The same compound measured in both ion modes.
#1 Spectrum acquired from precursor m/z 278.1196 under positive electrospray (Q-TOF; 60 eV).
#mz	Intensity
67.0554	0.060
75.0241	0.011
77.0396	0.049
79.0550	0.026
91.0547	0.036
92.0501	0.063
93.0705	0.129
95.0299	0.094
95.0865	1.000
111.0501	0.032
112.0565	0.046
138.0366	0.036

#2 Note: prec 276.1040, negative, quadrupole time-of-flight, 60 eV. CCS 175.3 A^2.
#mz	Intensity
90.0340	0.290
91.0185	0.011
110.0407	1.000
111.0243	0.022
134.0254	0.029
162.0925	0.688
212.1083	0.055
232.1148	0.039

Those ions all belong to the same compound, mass 277.1123 from 278.1196 as [M+H]+, 277.1113 from 276.1040 as [M-H]-.
1. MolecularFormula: C15H16FNO3
2. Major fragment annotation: from the [M+H]+ precursor, 138.0366 C7H5FNO+; 112.0565 C6H7FN+; 95.0865 C7H11+; 95.0299 C6H4F+; 67.0554 C5H7+
3. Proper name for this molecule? 4-{bicyclo[2.2.1]heptane-2-amido}-2-fluorobenzoic acid
4. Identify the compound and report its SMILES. O=C(O)c1ccc(NC(=O)C2CC3CCC2C3)cc1F
